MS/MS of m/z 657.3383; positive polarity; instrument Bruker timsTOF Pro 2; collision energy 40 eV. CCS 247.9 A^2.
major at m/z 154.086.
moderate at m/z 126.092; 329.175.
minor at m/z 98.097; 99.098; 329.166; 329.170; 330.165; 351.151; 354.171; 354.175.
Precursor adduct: [2M+H]+
Which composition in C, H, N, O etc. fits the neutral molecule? C16H20N6O2
Which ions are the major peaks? 154.086 C8H12NO2+; 126.092 C7H12NO+
What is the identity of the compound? N-[3-(1-methyl-1H-1,2,3,4-tetrazol-5-yl)phenyl]-2-(2-oxoazepan-1-yl)acetamide
SMILES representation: Cn1nnnc1-c1cccc(NC(=O)CN2CCCCCC2=O)c1
